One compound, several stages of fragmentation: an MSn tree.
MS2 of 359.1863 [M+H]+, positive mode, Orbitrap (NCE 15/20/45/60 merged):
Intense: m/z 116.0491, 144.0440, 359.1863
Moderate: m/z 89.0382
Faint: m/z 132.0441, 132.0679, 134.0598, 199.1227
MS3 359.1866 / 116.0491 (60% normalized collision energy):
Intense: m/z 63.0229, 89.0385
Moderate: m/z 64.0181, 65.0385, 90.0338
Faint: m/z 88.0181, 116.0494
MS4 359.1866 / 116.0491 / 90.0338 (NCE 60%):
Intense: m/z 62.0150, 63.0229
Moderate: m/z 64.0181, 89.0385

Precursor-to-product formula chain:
C22H23N4O+, minus C14H17N3O gives C8H6N+, minus C2H2 gives C6H4N+
FORMULA: C22H22N4O
SMILES: Cc1cc(C#N)ccc1C(=O)N1CCC(Cc2nc3ccccc3[nH]2)CC1
NAME: 4-{4-[(1H-1,3-benzodiazol-2-yl)methyl]piperidine-1-carbonyl}-3-methylbenzonitrile
